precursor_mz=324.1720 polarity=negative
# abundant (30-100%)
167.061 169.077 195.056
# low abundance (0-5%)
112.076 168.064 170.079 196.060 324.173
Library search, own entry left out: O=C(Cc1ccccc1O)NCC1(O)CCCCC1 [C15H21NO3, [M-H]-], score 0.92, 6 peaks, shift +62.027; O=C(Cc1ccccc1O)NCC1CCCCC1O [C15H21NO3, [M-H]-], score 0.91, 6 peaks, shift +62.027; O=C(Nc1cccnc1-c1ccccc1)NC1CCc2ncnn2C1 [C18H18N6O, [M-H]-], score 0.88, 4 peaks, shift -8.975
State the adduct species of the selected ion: [M-H]-
Molecular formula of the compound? C19H23N3O2
Formula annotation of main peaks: 195.056 C12H7N2O-; 169.077 C11H9N2-; 167.061 C11H7N2-
How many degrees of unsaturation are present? 10
Functional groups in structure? urea; benzene ring; pyridine; morpholine
SMILES: CC1CN(C(=O)Nc2cccnc2-c2ccccc2)CC(C)(C)O1
MS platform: Bruker timsTOF Pro 2
Which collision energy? 40 eV
CCS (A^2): 180.7
